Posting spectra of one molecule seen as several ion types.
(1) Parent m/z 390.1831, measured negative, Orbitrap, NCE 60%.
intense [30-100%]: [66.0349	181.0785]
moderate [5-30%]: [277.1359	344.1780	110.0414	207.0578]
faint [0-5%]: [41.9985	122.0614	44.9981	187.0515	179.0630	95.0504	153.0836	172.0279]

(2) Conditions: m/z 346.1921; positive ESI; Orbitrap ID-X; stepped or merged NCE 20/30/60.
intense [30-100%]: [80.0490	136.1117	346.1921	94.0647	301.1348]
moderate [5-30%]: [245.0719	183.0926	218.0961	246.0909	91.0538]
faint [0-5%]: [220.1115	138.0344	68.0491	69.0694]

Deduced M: 345.1849 from 390.1831 as [M+HCOO]-; 345.1848 from 346.1921 as [M+H]+.
1. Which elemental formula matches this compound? C19H24FN3O2
2. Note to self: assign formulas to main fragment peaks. from the [M+HCOO]- precursor, 344.1780 C19H23FN3O2-; 277.1359 C15H18FN2O2-; 181.0785 C9H10FN2O-; 110.0414 C6H5FN-; 66.0349 C4H4N-
3. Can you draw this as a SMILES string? CC(C)CC(C(=O)Nc1ccc(F)c(C(=O)N(C)C)c1)n1cccc1
